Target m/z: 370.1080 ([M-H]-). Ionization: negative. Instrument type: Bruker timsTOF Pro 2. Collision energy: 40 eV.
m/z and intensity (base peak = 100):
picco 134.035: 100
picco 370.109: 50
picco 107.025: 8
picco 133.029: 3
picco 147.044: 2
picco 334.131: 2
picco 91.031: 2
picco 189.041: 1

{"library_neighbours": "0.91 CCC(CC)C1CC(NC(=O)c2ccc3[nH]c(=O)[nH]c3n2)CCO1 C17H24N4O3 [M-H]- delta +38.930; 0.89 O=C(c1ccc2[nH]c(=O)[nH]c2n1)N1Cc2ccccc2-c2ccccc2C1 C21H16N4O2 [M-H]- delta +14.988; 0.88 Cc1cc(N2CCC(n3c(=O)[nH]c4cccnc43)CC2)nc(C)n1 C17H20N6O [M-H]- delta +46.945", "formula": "C18H18ClN5O2", "precursor_ion": "C18H17ClN5O2-", "fragments": "134.035 C6H4N3O-", "smiles": "c1(Cl)ccccc1N1CCC(CNC(=O)c2ccc3[nH]c(=O)[nH]c3n2)C1"}
